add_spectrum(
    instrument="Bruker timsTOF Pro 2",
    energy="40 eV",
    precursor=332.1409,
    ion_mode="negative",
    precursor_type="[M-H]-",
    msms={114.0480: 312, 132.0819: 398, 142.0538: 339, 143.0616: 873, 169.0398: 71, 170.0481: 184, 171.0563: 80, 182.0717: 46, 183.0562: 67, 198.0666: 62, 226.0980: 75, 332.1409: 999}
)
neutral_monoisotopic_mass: 333.1477
Possible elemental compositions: C12H21ClFN7O (+0.5 ppm), C11H21FN7O2P (+1.0 ppm), C20H19N3O2 (+1.3 ppm), C10H25F2N5OS2 (+4.0 ppm), C12H23F4N3OS (-4.9 ppm); 48 CHNOPSFCl formulas within 10 ppm
Formula: C20H19N3O2
Ion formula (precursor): C20H18N3O2-
Product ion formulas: 170.0481 C10H6N2O-; 143.0616 C9H7N2-; 142.0538 C9H6N2-; 132.0819 C9H10N-; 114.0480 C9H6-
Structure, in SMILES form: c1[nH]nc(-c2ccccc2)c1C(=O)N1CCOC(c2ccccc2)C1
